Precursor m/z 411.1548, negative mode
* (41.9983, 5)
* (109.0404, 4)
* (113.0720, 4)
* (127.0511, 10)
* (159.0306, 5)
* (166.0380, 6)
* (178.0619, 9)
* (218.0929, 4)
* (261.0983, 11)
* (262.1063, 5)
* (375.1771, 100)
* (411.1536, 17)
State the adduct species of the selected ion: [M+Cl]-
What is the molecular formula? C17H24N6O4
What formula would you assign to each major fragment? 375.1771 C17H23N6O4-, 261.0983 C12H13N4O3-, 178.0619 C8H8N3O2-, 127.0511 C5H7N2O2-, 41.9983 CNO-
2D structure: N1C(=O)CCC1C(=O)NC(Cc1cncn1C)C(=O)N1CCCC1C(N)=O
Which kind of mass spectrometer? Orbitrap ID-X, MSn scans merged into one pseudo-MS2
Energy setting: NCE 15/20/40/60 merged
